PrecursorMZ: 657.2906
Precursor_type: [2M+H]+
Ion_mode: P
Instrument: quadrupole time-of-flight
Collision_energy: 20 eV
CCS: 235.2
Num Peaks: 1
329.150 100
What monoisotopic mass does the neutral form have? 328.1423. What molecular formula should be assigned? C18H20N2O4. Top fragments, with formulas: 329.150 C18H21N2O4+.
